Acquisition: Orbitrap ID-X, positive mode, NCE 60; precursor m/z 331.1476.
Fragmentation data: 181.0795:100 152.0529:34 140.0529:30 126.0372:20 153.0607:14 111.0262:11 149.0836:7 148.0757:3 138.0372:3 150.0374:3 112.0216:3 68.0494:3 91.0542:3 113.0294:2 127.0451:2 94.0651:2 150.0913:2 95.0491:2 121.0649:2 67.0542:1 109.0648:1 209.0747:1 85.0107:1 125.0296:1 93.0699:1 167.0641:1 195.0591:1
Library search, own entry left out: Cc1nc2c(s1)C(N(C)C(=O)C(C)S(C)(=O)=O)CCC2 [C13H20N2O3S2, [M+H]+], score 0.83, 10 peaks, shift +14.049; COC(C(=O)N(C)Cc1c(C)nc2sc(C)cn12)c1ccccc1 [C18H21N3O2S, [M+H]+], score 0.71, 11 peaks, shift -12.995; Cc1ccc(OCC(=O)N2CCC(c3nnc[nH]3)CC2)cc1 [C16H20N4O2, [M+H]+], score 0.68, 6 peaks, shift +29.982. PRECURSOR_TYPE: [M+H]+. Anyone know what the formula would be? C18H22N2O2S. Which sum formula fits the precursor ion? C18H23N2O2S+. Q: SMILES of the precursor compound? Cc1cccc(OCC(=O)N(C)C2CCCc3nc(C)sc32)c1.
